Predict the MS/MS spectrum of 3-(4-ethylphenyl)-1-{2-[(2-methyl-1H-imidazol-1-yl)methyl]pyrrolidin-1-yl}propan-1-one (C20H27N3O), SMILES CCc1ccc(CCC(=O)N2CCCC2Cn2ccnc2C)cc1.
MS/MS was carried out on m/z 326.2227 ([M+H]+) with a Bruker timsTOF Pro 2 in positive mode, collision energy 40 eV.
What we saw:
s, over 30%: m/z 119.0863 [C9H11+]; 244.1701 [C16H22NO+]
m, 5 to 30%: m/z 84.0814 [C5H10N+]
w, up to 5%: m/z 91.0544 [C7H7+]
